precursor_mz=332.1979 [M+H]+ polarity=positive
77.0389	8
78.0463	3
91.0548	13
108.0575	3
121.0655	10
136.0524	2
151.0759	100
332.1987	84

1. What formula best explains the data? C18H25N3O3
2. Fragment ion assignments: 151.0759 C9H11O2+, 121.0655 C8H9O+, 108.0575 C5H6N3+, 91.0548 C7H7+, 77.0389 C6H5+
3. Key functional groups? methoxy, benzene ring
4. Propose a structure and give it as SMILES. COc1cc(CNc2nnc(CC3CCCCC3)o2)cc(OC)c1
5. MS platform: Bruker timsTOF Pro 2
6. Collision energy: stepped 20/40/60 eV
7. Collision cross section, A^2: 187.2
